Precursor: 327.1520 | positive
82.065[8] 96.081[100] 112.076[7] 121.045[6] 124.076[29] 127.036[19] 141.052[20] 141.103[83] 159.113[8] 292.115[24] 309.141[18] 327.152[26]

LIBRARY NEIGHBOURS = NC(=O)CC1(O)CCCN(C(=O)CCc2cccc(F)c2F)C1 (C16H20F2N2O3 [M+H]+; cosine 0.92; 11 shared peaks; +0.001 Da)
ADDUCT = [M+H]+
CANDIDATE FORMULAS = C16H20F2N2O3 (+1.6 ppm), C13H25Cl2FN4 (+2.1 ppm), C15H25ClF2O3 (-4.0 ppm), C19H19FN2O2 (+5.1 ppm); 43 CHNOPSFCl formulas within 10 ppm
FORMULA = C16H20F2N2O3
PRECURSOR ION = C16H21F2N2O3+
SMILES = NC(=O)CC1(O)CCCN(C(=O)CCc2ccc(F)cc2F)C1
INSTRUMENT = Bruker timsTOF Pro 2
COLLISION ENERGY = 20/40/60 eV combined
CCS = 165.7
